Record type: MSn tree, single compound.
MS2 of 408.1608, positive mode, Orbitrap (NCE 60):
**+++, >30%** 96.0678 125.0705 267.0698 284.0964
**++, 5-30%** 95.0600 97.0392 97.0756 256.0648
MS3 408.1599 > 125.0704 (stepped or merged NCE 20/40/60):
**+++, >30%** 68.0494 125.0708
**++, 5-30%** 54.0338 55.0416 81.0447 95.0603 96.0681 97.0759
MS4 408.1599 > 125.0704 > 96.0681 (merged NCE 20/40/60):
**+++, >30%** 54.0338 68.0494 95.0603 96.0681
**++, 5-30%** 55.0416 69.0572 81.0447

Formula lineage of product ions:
C20H22N7OS+ -(C14H13N5S)-> C6H9N2O+ -(CHO)-> C5H8N2+
- Adduct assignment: [M+H]+
- Chemical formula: C20H21N7OS
- What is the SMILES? Cn1cc(C(CO)Nc2nc(-c3cnccn3)nc3sc4c(c23)CCCC4)cn1
